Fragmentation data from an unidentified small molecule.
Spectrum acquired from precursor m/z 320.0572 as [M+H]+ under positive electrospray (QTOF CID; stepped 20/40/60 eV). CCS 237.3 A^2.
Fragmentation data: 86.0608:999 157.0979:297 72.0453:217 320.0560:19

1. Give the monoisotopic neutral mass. 319.0490
2. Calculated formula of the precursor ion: C12H16Cl2N3O3+
3. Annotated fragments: 157.0979 C7H13N2O2+; 86.0608 C4H8NO+; 72.0453 C3H6NO+
4. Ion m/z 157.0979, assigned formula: C7H13N2O2+
5. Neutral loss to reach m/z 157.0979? C5H3Cl2NO
6. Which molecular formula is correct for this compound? C12H15Cl2N3O3
7. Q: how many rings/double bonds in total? 6
8. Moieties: amide; secondary amine; pyridine; morpholine; aryl chloride
9. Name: N-{2-[(3,5-dichloropyridin-2-yl)oxy]ethyl}morpholine-3-carboxamide
10. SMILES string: O=C(NCCOc1ncc(Cl)cc1Cl)C1COCCN1
